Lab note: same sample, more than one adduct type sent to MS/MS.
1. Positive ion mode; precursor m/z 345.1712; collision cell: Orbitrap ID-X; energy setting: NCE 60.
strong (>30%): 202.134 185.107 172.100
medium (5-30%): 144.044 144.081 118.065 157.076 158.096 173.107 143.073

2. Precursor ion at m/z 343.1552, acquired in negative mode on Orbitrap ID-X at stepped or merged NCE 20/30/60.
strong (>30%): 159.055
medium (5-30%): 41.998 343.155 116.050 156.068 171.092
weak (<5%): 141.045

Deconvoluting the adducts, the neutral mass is 344.1639 from 345.1712 as [M+H]+, 344.1625 from 343.1552 as [M-H]-.
1. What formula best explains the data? C21H20N4O
2. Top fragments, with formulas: from the [M+H]+ precursor, 202.134 C12H16N3+; 185.107 C12H13N2+; 172.100 C11H12N2+; 144.044 C9H6NO+; 118.065 C8H8N+
3. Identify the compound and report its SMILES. Cn1nccc1-c1ccc(CCNC(=O)c2cc3ccccc3[nH]2)cc1
